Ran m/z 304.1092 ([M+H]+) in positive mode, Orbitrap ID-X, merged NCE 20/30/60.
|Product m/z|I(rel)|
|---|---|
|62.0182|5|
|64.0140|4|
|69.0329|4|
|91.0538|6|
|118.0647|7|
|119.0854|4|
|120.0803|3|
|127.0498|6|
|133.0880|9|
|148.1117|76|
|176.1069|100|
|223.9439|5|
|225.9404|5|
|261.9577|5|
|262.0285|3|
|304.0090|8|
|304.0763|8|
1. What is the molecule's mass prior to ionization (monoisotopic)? 303.1026
2. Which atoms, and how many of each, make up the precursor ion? C17H19ClNO2+
3. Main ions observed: 176.1069 C11H14NO+; 148.1117 C10H14N+; 133.0880 C9H11N+
4. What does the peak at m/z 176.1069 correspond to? C11H14NO+
5. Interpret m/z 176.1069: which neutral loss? C6H5ClO
6. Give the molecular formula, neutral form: C17H18ClNO2
7. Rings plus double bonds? 9
8. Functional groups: amide; benzene ring; aryl chloride
9. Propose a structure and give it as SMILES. CN(C(=O)C(C)(C)Oc1ccc(Cl)cc1)c1ccccc1
